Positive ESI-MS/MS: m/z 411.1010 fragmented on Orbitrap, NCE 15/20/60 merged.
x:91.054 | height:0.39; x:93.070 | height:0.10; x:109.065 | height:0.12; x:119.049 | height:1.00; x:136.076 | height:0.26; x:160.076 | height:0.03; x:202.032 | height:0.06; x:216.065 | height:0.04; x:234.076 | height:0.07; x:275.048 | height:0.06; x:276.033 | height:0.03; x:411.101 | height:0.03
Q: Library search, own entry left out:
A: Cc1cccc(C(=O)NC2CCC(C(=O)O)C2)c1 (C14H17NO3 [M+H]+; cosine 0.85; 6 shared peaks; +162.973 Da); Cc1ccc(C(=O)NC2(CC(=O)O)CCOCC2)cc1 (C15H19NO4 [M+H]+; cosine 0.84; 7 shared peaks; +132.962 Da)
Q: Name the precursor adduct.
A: [M+H]+
Q: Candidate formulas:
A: C21H18N2O5S (+0.2 ppm), C15H23ClF4O4S (-1.1 ppm), C12H17F6N4O3P (-1.3 ppm), C14H12F6N6O2 (+2.8 ppm); 124 CHNOPSFCl formulas within 5 ppm
Q: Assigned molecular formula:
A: C21H18N2O5S
Q: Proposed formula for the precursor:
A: C21H19N2O5S+
Q: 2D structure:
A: COc1ccc(-c2ccc(C(=O)O)o2)c(NC(=S)NC(=O)c2ccccc2C)c1
